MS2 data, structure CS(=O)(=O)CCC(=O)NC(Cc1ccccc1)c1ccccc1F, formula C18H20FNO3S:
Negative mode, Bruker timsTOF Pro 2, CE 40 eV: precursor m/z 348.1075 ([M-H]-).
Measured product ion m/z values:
{mz=63.9633 int=29 (O2S-); mz=78.9859 int=100 (CH3O2S-); mz=132.0127 int=3 (C4H6NO2S-); mz=132.9960 int=3 (C4H5O3S-); mz=178.0677 int=3 (C10H9FNO-); mz=195.0818 int=7; mz=257.0545 int=6 (C11H12FNO3S-)}
